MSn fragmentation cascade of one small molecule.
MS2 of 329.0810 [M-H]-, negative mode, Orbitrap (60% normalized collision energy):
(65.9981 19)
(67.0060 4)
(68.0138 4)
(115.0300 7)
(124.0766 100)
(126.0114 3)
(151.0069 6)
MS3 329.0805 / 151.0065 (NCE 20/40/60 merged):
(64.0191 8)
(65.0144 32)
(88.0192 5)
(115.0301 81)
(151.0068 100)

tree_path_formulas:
C16H14ClN4O2-, minus C9H10N2O2 gives C7H4ClN2-
formula: C16H15ClN4O2
name: ESI-09
smiles: CC(C)(C)c1cc(C(=O)C(C#N)=NNc2cccc(Cl)c2)no1
